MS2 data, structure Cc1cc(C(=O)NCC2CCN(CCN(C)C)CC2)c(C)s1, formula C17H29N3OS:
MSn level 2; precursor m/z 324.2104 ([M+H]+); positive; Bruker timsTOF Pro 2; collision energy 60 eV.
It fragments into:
mz,intensity
72.081,53
77.039,54
78.046,28
111.027,256
139.022,999
CCS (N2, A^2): 180.4
